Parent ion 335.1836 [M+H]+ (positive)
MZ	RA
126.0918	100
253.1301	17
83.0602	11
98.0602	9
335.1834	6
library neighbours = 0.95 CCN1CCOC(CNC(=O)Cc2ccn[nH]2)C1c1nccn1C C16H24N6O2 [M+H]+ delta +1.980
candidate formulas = C14H27ClN4O3 (-2.5 ppm), C15H22N6O3 (+2.9 ppm), C11H26F3N4O2P (+5.3 ppm), C20H24F2O2 (+5.6 ppm); 35 CHNOPSFCl formulas within 10 ppm
formula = C15H22N6O3
rdbe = 8
smiles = CCN1CCOC(CNC(=O)c2nonc2C)C1c1nccn1C
instrument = Bruker timsTOF Pro 2
collision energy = stepped 20/40/60 eV
ccs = 176.5
